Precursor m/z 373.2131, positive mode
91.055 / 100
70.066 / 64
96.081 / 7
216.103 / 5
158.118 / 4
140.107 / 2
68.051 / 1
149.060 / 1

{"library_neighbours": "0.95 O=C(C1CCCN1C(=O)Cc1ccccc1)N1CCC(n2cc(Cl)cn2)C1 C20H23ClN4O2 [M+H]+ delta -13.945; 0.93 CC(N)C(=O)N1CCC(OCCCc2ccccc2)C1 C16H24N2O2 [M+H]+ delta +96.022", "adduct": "[M+H]+", "formula": "C21H28N2O4", "fragments": "216.103 C13H14NO2+; 158.118 C8H16NO2+; 96.081 C6H10N+; 91.055 C7H7+; 70.066 C4H8N+", "rdbe": "9", "smiles": "O=C(O)CCC1CCCN(C(=O)C2CCCN2C(=O)Cc2ccccc2)C1", "instrument": "Bruker timsTOF Pro 2", "collision_energy": "60 eV", "ccs": "183.7"}
